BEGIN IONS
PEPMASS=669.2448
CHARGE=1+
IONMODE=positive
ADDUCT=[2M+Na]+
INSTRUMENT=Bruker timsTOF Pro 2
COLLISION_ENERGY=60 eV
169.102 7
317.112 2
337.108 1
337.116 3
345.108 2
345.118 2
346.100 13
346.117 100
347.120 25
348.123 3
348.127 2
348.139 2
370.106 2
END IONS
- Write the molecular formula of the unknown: C18H17N3O3
- Suggested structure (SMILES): NC(=O)CCCNC(=O)c1ccc2noc(-c3ccccc3)c2c1
- What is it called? 4-[(3-phenyl-2,1-benzoxazol-5-yl)formamido]butanamide
